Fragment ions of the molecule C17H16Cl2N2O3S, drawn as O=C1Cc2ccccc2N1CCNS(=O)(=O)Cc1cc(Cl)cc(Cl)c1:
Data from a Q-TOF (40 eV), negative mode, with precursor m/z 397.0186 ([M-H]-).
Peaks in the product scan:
ion 78.973: 0.04, ion 131.037: 0.04, ion 132.045: 0.48 C8H6NO-, ion 144.045: 0.15 C9H6NO-, ion 144.962: 0.03 C6H3Cl2-, ion 145.052: 0.10, ion 158.061: 0.03 C10H8NO-, ion 175.088: 1.00 C10H11N2O-, ion 221.931: 0.05 C7H4Cl2O2S-, ion 237.950: 0.32 C7H6Cl2NO2S-, ion 333.056: 0.03.
